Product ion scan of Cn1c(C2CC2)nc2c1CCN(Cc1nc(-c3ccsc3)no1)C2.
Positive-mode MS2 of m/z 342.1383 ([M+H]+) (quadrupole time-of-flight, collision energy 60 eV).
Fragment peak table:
80.051 28
82.066 46
94.066 39
107.066 31
108.069 54 C6H8N2+
119.061 25 C7H7N2+
121.076 25 C7H9N2+
133.077 187 C8H9N2+
134.084 370 C8H10N2+
137.017 189 C6H5N2S+
147.092 42 C9H11N2+
149.108 999 C9H13N2+
161.108 60 C10H13N2+
163.124 27 C10H15N2+
176.119 21 C10H14N3+
CCS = 168.9
